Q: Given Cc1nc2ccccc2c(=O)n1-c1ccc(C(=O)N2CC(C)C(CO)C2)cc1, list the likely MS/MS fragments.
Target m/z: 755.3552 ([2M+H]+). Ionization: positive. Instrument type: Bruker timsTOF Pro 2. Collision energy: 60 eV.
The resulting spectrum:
mass,relative abundance
143.0597,3
263.0811,36
378.1818,100
Collision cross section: 279.3
